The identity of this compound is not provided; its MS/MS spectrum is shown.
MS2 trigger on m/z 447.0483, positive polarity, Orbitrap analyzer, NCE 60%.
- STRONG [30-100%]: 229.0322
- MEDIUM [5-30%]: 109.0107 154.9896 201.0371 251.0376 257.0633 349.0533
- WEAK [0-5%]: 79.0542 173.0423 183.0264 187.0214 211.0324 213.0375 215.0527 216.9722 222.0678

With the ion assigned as [M+H]+, the free molecule has mass 447.0483 - 1.0073 = 446.0410.
Accurate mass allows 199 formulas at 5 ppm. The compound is C22H19ClO4S2 (-0.7 ppm, 13 rings plus double bonds).
Working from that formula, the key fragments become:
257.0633 C15H13O2S+, loss of C7H7ClO2S
229.0322 C13H9O2S+, loss of C9H11ClO2S
216.9722 C8H6ClO3S+, loss of C14H14OS
213.0375 C13H9OS+, loss of C9H11ClO3S
201.0371 C12H9OS+, loss of C10H11ClO3S
173.0423 C11H9S+, loss of C11H11ClO4S
109.0107 C6H5S+, loss of C16H15ClO4S
Portions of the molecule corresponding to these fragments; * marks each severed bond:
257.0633 *C(=O)C1=C(Sc2ccccc2)C2CCC(C2)C1=O
216.9722 *C(=O)c1ccc(S(C)(=O)=O)cc1Cl
109.0107 *Sc1ccccc1
So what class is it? Benzene and substituted derivatives / Benzenesulfonyl compounds
We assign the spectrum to Benzobicyclon, formula C22H19ClO4S2, SMILES CS(=O)(=O)c1ccc(C(=O)C2=C(Sc3ccccc3)C3CCC(C3)C2=O)c(Cl)c1.
